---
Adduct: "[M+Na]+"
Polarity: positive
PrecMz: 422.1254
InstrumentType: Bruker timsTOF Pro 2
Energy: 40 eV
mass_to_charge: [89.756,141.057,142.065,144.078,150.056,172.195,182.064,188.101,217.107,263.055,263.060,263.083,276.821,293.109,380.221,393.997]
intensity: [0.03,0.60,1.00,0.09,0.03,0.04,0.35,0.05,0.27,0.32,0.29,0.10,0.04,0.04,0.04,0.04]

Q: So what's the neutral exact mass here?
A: 399.1365
Q: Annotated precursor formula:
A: C19H21N5NaO3S+
Q: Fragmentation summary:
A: 142.065 C10H8N+
Q: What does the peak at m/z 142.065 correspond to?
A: C10H8N+
Q: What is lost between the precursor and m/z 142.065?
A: C9H13N4NaO3S
Q: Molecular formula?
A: C19H21N5O3S
Q: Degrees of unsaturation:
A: 12
Q: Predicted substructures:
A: lactam; sulfonamide; benzene ring; pyridine; pyrazole
Q: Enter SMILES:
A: Cn1nccc1N1CCCC(NS(=O)(=O)Cc2cccc3cccnc23)C1=O
